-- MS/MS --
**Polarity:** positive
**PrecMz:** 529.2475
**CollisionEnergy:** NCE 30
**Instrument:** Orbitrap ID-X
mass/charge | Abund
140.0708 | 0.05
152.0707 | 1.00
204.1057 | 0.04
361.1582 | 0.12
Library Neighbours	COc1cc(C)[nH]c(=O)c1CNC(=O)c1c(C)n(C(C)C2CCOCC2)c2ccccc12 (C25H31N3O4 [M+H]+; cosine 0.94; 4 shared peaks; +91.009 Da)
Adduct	[M+H]+
Candidate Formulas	C27H36N4O5S (-0.8 ppm), C29H43Cl2FOS (+1.2 ppm), C21H38ClF5N2O5 (+2.4 ppm); 167 CHNOPSFCl formulas within 5 ppm
Formula	C27H36N4O5S
Smiles	c1(C)c(C(=O)NCc2c(OC)cc(C)[nH]c2=O)c2ccccc2n1C(C)C1CCN(S(=O)(=O)CC)CC1
